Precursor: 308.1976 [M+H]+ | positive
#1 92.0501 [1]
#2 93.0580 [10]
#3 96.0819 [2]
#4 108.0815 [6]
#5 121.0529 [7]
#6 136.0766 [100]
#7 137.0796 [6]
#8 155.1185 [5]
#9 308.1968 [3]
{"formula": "C16H25N3O3", "precursor_ion": "C16H26N3O3+", "fragments": "155.1185 C8H15N2O+; 136.0766 C8H10NO+; 121.0529 C7H7NO+; 108.0815 C7H10N+; 93.0580 C6H7N+", "smiles": "CCc1c(C(=O)N2CCCC(O)(CC(=O)NC)C2)ccn1C", "name": "2-[1-(2-ethyl-1-methyl-1H-pyrrole-3-carbonyl)-3-hydroxypiperidin-3-yl]-N-methylacetamide", "instrument": "Bruker timsTOF Pro 2", "collision_energy": "20/40/60 eV combined", "ccs": "171.9"}
